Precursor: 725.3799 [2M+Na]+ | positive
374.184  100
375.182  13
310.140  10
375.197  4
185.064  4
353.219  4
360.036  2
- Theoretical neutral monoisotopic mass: 351.1947
- Deduce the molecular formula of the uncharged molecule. C21H25N3O2
- Fragment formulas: 374.184 C21H25N3NaO2+
- DBE: 11
- Instrument: Bruker timsTOF Pro 2
- CE: stepped 20/40/60 eV
- Collision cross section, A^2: 280.1
